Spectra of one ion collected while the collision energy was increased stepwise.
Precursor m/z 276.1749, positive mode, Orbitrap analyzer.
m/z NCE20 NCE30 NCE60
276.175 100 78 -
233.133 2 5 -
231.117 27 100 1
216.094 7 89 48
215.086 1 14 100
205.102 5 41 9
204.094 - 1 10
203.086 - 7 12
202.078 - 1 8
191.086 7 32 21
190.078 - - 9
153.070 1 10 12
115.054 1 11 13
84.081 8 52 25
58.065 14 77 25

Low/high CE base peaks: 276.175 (C20H22N+) / 215.086 (C17H11+).
Adduct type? [M+H]+. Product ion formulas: 231.117 C18H15+; 216.094 C17H12+; 215.086 C17H11+; 205.102 C16H13+; 203.086 C16H11+; 191.086 C15H11+; 153.070 C12H9+; 115.054 C9H7+. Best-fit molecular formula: C20H21N. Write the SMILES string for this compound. CN(C)CCC=C1c2ccccc2C=Cc2ccccc21. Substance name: cyclobenzaprine.
